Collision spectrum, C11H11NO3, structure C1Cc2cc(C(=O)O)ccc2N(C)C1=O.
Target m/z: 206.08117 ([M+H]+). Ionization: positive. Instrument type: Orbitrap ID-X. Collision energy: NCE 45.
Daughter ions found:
large [>30%]: [164.07048]
medium [5-30%]: [91.05392	118.06494	160.07550	163.06264	188.07066	206.08116]
small [<5%]: [55.01778	108.08036	120.08048	132.08052]
